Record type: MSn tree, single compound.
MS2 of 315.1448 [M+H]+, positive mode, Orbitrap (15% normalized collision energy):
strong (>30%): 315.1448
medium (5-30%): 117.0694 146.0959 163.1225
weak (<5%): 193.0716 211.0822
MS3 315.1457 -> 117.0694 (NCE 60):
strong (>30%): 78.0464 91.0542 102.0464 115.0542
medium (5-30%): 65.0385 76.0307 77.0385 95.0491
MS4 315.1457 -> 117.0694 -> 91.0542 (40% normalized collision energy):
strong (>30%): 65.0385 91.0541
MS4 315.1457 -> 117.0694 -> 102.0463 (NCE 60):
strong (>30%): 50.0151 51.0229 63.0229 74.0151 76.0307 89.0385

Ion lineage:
C16H19N4O3+ -(C7H10N4O3)-> C9H9+ -(C2H2)-> C7H7+
C16H19N4O3+ -(C7H10N4O3)-> C9H9+ -(CH3)-> C8H6+
What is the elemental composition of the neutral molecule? C16H18N4O3
Propose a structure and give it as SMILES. Cn1c(=O)[nH]cc(C(=O)N2CC(N)C(c3ccccc3)C2)c1=O
